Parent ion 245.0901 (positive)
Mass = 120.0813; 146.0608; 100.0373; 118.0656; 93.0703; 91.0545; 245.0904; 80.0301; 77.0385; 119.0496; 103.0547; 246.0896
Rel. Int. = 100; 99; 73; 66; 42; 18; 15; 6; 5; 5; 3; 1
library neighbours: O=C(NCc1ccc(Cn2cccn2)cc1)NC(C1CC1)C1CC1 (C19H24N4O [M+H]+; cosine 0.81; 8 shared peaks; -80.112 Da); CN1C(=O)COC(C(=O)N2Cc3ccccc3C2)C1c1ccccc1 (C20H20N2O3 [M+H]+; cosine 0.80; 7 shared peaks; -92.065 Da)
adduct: [M+H-CH3OH]+
candidate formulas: C12H15F3N2O2 (+1.7 ppm), C15H17FN2S (-2.2 ppm), C14H22ClFS (-8.8 ppm); 21 CHNOPSFCl formulas within 10 ppm
formula: C12H15F3N2O2
fragments: 146.0608 C9H8NO+, 120.0813 C8H10N+, 118.0656 C8H8N+, 100.0373 C2H5F3N+, 93.0703 C7H9+
diagnostic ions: 91.0545 = benzyl/tropylium, 77.0385 = phenyl
rdbe: 5
smiles: COCc1ccc(CNC(=O)NCC(F)(F)F)cc1
instrument: Bruker timsTOF Pro 2
collision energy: 20 eV
ccs: 149.1
